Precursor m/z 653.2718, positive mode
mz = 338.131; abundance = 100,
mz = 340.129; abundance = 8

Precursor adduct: [2M+Na]+
Anyone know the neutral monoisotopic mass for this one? 315.1405
Deduce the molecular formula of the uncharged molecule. C17H21N3OS
Which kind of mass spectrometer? Bruker timsTOF Pro 2
CE: 20/40/60 eV combined
CCS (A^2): 250.7
